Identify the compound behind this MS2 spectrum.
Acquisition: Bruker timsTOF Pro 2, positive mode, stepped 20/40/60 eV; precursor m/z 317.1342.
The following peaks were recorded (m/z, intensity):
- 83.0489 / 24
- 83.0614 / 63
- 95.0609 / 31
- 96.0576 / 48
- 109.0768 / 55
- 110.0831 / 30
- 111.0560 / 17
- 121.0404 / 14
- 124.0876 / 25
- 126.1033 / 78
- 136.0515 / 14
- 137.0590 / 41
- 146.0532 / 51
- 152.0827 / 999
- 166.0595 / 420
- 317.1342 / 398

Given [M+H]+, one obtains M = 317.1342 - 1.0073 = 316.1269 Da.
Elemental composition C12H15F3N6O (+3.1 ppm, RDBE 7), picked from 52 formulas within 10 ppm.
The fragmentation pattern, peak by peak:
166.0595 C5H7F3N3+, loss of C7H9N3O
152.0827 C7H10N3O+, loss of C5H6F3N3
126.1033 C6H12N3+, loss of C6H4F3N3O
95.0609 C5H7N2+, loss of C7H9F3N4O
83.0614 C4H7N2+, loss of C8H9F3N4O
Annotated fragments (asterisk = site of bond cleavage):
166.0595 *Nc1ccn(CC(F)(F)F)n1
152.0827 *C(=O)Nc1c(C)nn(C)c1C
126.1033 *Nc1c(C)nn(C)c1C
83.0614 *Cn1ccc(*)n1
With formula C12H15F3N6O, the structure that explains the spectrum is Cc1nn(C)c(C)c1NC(=O)Nc1ccn(CC(F)(F)F)n1.
